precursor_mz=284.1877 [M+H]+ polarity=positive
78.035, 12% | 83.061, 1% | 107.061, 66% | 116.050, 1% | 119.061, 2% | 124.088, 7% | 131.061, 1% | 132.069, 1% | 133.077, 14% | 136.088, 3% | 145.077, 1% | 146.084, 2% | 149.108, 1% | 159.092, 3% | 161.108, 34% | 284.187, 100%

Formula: C16H21N5
Name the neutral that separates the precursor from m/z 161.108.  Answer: C6H9N3
Which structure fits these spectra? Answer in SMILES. Cc1cc(NC2CCN(c3ccccn3)CC2)nc(C)n1
Library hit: 2,6-dimethyl-N-[1-(pyridin-2-yl)piperidin-4-yl]pyrimidin-4-amine
Instrument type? Bruker timsTOF Pro 2
Which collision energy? stepped 20/40/60 eV
CCS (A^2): 173.2
